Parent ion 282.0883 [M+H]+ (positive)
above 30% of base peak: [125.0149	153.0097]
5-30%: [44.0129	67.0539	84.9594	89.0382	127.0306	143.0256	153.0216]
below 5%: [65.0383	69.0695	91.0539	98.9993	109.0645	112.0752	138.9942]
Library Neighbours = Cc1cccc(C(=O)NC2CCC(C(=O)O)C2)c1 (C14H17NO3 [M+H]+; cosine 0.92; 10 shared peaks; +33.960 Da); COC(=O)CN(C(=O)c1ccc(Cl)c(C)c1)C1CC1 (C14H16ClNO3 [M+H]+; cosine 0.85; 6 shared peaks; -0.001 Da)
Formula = C14H16ClNO3
Fragments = 153.0097 C8H6ClO+, 127.0306 C7H8Cl+, 125.0149 C7H6Cl+, 91.0539 C7H7+, 89.0382 C7H5+, 67.0539 C5H7+, 44.0129 CH2NO+
Smiles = N(C(=O)c1ccc(C)c(Cl)c1)C1CCC(C(=O)O)C1
Instrument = Orbitrap ID-X
Collision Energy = NCE 60
